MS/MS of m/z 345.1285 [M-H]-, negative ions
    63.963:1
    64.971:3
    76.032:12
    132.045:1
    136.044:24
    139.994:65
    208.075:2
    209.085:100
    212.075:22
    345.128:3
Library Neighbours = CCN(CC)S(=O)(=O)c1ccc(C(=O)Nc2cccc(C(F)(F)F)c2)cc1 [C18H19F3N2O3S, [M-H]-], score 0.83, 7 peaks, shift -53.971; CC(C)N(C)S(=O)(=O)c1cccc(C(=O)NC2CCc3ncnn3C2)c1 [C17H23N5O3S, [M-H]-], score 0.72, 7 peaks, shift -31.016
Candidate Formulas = C18H22N2O3S (+1.9 ppm), C14H21F2N4O2P (-3.6 ppm), C15H26ClF3OS (+3.7 ppm), C20H20F2O3 (-6.6 ppm); 78 CHNOPSFCl formulas within 10 ppm
Formula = C18H22N2O3S
Fragments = 209.085 C14H11NO-, 139.994 C6H4O2S-, 136.044 C4H10NO2S-
Smiles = CCN(CC)S(=O)(=O)c1ccc(C(=O)Nc2cccc(C)c2)cc1
Instrument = Bruker timsTOF Pro 2
Collision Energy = 40 eV
Ccs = 190.8
